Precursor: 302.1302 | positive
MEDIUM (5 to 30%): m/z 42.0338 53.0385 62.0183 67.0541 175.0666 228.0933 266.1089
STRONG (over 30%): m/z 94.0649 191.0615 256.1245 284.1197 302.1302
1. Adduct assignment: [M+H]+
2. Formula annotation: C16H16FN3O2
3. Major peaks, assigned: 284.1197 C16H15FN3O+, 256.1245 C15H15FN3+, 94.0649 C6H8N+
4. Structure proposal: O=C(O)C1CCCN(c2ccc(-c3ccc(F)cc3)nn2)C1
5. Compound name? 1-[6-(4-fluorophenyl)pyridazin-3-yl]piperidine-3-carboxylic acid
6. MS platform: Orbitrap ID-X
7. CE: NCE 45
